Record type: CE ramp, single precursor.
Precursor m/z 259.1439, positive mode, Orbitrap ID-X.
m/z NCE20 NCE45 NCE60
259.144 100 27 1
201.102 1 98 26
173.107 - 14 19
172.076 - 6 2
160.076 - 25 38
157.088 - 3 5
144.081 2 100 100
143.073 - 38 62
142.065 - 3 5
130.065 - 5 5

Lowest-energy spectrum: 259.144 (C15H19N2O2+) on top. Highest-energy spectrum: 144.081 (C10H10N+) on top.
Question: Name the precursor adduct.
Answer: [M+H]+
Question: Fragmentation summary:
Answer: 201.102 C12H13N2O+, 173.107 C11H13N2+, 144.081 C10H10N+, 143.073 C10H9N+
Question: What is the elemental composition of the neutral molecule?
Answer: C15H18N2O2
Question: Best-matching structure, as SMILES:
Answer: Cc1cc(C(=O)N(C)C(C)CO)c2ccccc2n1
